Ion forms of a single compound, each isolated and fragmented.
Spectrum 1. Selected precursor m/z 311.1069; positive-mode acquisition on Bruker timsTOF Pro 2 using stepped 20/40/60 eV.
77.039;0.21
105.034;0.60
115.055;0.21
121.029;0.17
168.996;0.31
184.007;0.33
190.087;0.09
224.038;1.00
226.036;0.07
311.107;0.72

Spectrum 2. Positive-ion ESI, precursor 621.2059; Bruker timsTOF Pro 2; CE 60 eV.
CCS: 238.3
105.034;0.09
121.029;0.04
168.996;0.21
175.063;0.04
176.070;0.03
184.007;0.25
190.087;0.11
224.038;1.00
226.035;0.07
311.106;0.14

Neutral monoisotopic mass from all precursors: 310.0996 from 311.1069 as [M+H]+; 310.0993 from 621.2059 as [2M+H]+.
Question: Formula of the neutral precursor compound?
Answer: C14H18N2O4S
Question: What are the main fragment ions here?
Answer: from the [M+H]+ precursor, 224.038 C10H10NO3S+; 184.007 C7H6NO3S+; 168.996 C7H5O3S+; 105.034 C7H5O+; 77.039 C6H5+
Question: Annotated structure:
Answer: C=CCNS(=O)(=O)c1cccc(C(=O)N2CC(OC)C2)c1
